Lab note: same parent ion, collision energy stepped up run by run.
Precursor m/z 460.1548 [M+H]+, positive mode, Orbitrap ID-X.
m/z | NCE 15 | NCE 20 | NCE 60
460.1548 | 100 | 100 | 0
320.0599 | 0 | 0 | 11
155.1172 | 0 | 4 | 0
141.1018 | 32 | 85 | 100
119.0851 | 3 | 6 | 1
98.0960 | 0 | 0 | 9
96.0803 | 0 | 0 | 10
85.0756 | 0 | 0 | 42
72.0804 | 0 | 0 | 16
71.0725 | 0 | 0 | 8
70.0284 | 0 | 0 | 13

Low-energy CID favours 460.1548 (C22H24ClFN5O3+), whereas high-energy CID favours 141.1018 (C7H13N2O+).
Fragments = 320.0599 C15H12ClFN3O2+; 141.1018 C7H13N2O+; 85.0756 C4H9N2+; 72.0804 C4H10N+; 70.0284 C3H4NO+
Formula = C22H23ClFN5O3
Smiles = COc1cc2ncnc(Nc3cccc(Cl)c3F)c2cc1OC(=O)N1CCN(C)CC1C
